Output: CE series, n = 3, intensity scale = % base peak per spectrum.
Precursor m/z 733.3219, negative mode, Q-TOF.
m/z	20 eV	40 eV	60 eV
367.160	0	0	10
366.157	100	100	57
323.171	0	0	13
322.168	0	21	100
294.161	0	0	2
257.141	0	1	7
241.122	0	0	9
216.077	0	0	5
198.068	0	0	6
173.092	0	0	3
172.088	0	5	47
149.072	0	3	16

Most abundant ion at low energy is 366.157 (C19H20N5O3-); at high energy it is 322.168 (C18H20N5O-).
State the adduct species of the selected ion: [2M-H]-
For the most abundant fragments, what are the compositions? 366.157 C19H20N5O3-, 322.168 C18H20N5O-, 172.088 C10H10N3-, 149.072 C8H9N2O-
Molecular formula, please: C19H21N5O3
Give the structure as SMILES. Cc1nn(C)c(C)c1CC(=O)Nc1cccc(-n2ncc(C(=O)O)c2C)c1
Assigned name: 5-methyl-1-{3-[2-(1,3,5-trimethyl-1H-pyrazol-4-yl)acetamido]phenyl}-1H-pyrazole-4-carboxylic acid
